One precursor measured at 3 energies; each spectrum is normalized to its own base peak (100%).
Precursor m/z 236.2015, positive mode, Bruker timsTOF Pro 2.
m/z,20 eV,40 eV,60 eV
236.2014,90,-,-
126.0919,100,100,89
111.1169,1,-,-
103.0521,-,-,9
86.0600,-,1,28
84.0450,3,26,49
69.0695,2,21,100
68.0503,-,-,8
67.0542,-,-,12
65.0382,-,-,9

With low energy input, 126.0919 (C7H12NO+) is the prominent product ion; with high energy input, 69.0695 (C5H9+) is.
- How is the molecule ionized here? [M+H-NH3]+
- Peak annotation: 126.0919 C7H12NO+, 86.0600 C4H8NO+, 84.0450 C4H6NO+, 69.0695 C5H9+, 67.0542 C5H7+
- What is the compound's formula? C15H28N2O
- Structure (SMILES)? CCC1CCC(N(C(=O)CCCN)C2CC2)CC1
